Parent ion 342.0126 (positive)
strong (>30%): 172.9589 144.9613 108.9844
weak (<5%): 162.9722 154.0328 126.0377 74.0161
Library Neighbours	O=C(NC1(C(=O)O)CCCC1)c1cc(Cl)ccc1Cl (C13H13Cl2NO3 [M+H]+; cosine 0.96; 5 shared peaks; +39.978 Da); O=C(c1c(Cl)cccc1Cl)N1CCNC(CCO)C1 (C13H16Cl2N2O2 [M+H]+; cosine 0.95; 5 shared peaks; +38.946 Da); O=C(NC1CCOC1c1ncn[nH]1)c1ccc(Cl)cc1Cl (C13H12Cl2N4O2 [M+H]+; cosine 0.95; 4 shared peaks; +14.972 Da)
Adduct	[M+H]+
Formula	C15H13Cl2NO2S
Fragments	144.9613 C6H3Cl2+, 108.9844 C6H2Cl+, 74.0161 C6H2+
Rdbe	9
Smiles	COc1cc(SC)ccc1NC(=O)c1c(Cl)cccc1Cl
Instrument	Bruker timsTOF Pro 2
Collision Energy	60 eV
Ccs	173.8
